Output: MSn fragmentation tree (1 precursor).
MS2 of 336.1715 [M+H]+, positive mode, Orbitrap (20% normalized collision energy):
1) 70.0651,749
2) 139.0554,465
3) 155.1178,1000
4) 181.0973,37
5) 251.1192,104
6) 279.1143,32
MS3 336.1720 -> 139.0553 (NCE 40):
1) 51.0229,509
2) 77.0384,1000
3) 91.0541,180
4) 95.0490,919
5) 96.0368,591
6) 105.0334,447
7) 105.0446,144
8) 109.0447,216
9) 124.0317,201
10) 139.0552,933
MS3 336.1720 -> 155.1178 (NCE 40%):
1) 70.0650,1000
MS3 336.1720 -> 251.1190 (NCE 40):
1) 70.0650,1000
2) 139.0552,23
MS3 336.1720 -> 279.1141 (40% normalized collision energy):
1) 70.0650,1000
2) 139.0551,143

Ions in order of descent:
C17H23FN3O3+ -(C9H15N3O2)-> C8H8FO+
C17H23FN3O3+ -(C9H8FNO2)-> C8H15N2O+
C17H23FN3O3+ -(C4H7NO)-> C13H16FN2O2+
C17H23FN3O3+ -(C3H7N)-> C14H16FN2O3+
Formula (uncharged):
C17H22FN3O3
Putative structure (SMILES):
COc1ccc(CNC(=O)N2CCCC2C(=O)NC2CC2)cc1F
